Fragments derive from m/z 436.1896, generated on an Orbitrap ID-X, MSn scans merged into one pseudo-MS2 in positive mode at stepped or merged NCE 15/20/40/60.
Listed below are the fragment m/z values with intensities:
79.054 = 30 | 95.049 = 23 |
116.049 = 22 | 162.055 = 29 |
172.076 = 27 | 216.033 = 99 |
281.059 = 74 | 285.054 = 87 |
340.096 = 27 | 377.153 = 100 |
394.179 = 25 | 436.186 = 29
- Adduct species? [M+H]+
- Monoisotopic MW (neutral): 435.1828
- Formula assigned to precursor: C21H30N3O5S+
- Formula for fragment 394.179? C19H28N3O4S+
- MolecularFormula: C21H29N3O5S
- double_bond_equivalents: 9
- Functional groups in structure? amide, methoxy, sulfonamide, benzene ring
- Proposed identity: N-{4-[3-(CYCLOHEPTYLSULFAMOYL)-4-METHOXYPHENYL]-3-ETHYL-1,2-OXAZOL-5-YL}ACETAMIDE
- Which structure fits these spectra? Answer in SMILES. CCc1noc(NC(C)=O)c1-c1ccc(OC)c(S(=O)(=O)NC2CCCCCC2)c1
